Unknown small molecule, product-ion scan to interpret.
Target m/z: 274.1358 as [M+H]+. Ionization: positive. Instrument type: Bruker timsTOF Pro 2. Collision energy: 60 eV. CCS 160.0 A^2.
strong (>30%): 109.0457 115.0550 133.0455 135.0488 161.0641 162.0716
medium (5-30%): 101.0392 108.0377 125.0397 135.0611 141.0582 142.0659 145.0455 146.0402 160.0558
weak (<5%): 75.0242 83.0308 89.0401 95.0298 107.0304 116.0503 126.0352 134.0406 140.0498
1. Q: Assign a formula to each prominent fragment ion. 162.0716 C10H9FN+; 161.0641 C10H8FN+; 160.0558 C10H7FN+; 146.0402 C9H5FN+; 145.0455 C10H6F+; 135.0488 C8H6FN+; 133.0455 C9H6F+; 109.0457 C7H6F+
2. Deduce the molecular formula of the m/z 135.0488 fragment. C8H6FN+
3. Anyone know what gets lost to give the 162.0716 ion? C5H8N2O
4. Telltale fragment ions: 109.0457 = fluorobenzyl
5. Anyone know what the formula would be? C15H16FN3O
6. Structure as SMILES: CC(C)(C#N)C(=O)NCCc1c[nH]c2cc(F)ccc12
